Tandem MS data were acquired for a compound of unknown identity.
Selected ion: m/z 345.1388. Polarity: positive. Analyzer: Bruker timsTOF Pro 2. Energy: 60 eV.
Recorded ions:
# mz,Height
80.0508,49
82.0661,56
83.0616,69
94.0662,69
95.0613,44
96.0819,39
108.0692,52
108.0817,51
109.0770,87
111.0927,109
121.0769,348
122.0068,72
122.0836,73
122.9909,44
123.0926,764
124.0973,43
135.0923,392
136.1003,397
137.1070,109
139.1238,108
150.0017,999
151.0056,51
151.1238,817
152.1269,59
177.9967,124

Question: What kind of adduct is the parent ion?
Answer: [M+H]+
Question: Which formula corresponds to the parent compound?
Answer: C17H20N4O2S
Question: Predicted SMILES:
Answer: CCc1nn(C)c(CC)c1CNC(=O)c1cnc(-c2ccco2)s1
